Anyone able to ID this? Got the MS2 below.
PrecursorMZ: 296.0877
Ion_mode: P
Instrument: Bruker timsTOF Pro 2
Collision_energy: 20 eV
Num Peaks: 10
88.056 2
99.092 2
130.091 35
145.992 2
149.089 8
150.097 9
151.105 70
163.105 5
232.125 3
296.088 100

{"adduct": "[M+H]+", "formula": "C10H15F2N3O3S", "smiles": "O=S(=O)(Cc1ccon1)N1CCN(CC(F)F)CC1"}
